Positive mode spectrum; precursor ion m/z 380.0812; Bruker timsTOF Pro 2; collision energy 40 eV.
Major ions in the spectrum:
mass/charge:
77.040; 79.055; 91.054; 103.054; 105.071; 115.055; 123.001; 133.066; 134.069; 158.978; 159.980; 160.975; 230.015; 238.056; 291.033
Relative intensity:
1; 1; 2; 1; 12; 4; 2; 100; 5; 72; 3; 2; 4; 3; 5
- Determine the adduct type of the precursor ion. [M+H]+
- Which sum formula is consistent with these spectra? C19H19Cl2NO3
- Inferred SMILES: N(CCO)(Cc1ccc(Cl)c(Cl)c1)C(=O)C1OCCc2ccccc21
